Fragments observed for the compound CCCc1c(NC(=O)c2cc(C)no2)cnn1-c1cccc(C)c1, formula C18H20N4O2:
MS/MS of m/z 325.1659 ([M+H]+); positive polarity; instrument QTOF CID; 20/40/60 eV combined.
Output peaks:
[82.029, 113] = C4H4NO+;
[91.055, 148] = C7H7+;
[118.065, 69];
[160.112, 128];
[187.112, 65];
[199.117, 97];
[242.129, 125] = C14H16N3O+;
[325.166, 1000] = C18H21N4O2+
